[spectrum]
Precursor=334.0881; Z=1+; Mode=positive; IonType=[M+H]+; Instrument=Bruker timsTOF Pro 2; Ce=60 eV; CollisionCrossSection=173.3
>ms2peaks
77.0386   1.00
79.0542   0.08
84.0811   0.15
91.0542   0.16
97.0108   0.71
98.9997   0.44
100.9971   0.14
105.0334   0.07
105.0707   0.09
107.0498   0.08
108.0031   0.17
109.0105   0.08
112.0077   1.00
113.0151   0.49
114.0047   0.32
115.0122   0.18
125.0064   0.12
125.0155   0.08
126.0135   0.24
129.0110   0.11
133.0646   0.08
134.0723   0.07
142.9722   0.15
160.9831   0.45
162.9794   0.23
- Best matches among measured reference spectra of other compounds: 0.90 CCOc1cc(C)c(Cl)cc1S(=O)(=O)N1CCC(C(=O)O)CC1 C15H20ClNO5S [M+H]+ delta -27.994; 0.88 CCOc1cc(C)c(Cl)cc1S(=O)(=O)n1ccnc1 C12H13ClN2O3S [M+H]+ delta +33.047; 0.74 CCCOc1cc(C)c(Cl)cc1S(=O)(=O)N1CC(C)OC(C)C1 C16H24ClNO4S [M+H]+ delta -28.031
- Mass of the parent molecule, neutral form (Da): 333.0802
- Formula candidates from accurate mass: C14H20ClNO4S (+2.0 ppm), C7H15Cl2F2N9 (+3.8 ppm), C10H20ClNO9 (-5.5 ppm), C15H12F5NO2 (+6.0 ppm), C11H15F4NO6 (-8.2 ppm); 77 CHNOPSFCl formulas within 10 ppm
- Molecular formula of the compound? C14H20ClNO4S
- Label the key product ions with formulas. 160.9831 C6H6ClOS+; 113.0151 C6H6Cl+; 91.0542 C7H7+; 84.0811 C5H10N+; 77.0386 C6H5+
- Diagnostic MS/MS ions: 125.0155 = chlorobenzyl; 77.0386 = phenyl
- Substructures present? sulfonamide; benzene ring; aryl chloride
- SMILES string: N(CC1CCCO1)S(=O)(=O)c1cc(Cl)c(C)cc1OCC
- Known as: 5-chloro-2-ethoxy-4-methyl-N-[(oxolan-2-yl)methyl]benzene-1-sulfonamide
